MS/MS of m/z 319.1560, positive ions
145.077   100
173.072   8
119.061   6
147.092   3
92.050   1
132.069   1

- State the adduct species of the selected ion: [M+H]+
- Predicted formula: C19H18N4O
- Identify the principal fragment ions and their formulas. 173.072 C10H9N2O+; 145.077 C9H9N2+; 119.061 C7H7N2+
- Which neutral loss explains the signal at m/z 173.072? C9H10N2
- Suggested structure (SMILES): c1c(CC(=O)Nc2ccc3[nH]c(C)cc3c2)nc2c(C)cccn12
- Instrument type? Bruker timsTOF Pro 2
- Which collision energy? 40 eV
- CCS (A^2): 182.9
